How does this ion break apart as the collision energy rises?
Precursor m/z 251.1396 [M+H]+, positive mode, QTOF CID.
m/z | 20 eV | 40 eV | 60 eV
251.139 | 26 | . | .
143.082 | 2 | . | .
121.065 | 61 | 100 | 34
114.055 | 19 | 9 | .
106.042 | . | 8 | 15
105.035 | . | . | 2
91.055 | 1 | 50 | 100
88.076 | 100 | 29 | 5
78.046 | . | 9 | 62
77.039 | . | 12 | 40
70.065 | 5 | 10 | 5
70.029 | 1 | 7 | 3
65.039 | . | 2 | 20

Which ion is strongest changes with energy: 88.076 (C4H10NO+) at the low end, 91.055 (C7H7+) at the high end.
fragments	121.065 C8H9O+, 114.055 C5H8NO2+, 106.042 C7H6O+, 91.055 C7H7+, 88.076 C4H10NO+, 78.046 C6H6+, 77.039 C6H5+, 65.039 C5H5+
formula	C13H18N2O3
smiles	c1c(CNC(=O)N2CCOCC2)cccc1OC
